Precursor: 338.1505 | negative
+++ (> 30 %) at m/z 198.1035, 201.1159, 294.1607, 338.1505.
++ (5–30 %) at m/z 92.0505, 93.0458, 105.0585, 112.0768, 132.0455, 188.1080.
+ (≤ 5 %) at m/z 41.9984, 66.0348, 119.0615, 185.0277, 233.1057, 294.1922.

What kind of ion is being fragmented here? [M-H]-. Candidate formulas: C19H21N3O3 (-1.5 ppm), C13H22N7O2P (+1.5 ppm), C10H23FN7O3P (-1.8 ppm), C14H21F4N3O2 (+2.3 ppm); 24 CHNOPSFCl formulas within 5 ppm. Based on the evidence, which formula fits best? C19H21N3O3. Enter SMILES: c1cc(NCc2cccc(NC(=O)C3CCCC3)c2)nc(C(=O)O)c1. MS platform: Orbitrap ID-X, MSn scans merged into one pseudo-MS2. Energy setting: NCE 20/30/40/60 merged.
